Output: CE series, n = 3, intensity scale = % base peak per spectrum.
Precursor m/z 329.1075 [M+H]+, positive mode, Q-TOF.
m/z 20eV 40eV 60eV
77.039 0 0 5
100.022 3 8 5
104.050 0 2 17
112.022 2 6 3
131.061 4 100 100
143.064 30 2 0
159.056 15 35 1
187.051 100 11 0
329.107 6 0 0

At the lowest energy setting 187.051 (C10H7N2O2+) is the base peak; at the highest, 131.061 (C8H7N2+) is.
{"fragments": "187.051 C10H7N2O2+, 159.056 C9H7N2O+, 143.064 C6H11N2S+, 131.061 C8H7N2+", "formula": "C16H16N4O2S", "smiles": "c1ccc2c(c1)ncc(=O)n2CC(=O)N(C)Cc1nc(C)cs1"}
